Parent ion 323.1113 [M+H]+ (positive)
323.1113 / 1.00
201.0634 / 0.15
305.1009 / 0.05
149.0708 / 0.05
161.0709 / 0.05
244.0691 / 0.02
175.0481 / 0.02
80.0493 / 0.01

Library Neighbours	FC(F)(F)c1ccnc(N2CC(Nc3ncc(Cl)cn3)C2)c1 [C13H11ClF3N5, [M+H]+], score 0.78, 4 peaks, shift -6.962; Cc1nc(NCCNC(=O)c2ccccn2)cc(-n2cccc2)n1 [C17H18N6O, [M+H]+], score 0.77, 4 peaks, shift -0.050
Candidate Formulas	C15H13F3N4O (-0.4 ppm), C12H20ClFN4OS (+3.1 ppm), C12H14N6O5 (+4.5 ppm), C8H20ClFN4O6 (-4.7 ppm); 34 CHNOPSFCl formulas within 5 ppm
Formula	C15H13F3N4O
Precursor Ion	C15H14F3N4O+
Smiles	O=C(NC1CN(c2cc(C(F)(F)F)ccn2)C1)c1ccccn1
Instrument	Orbitrap ID-X
Collision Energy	20% (normalized)
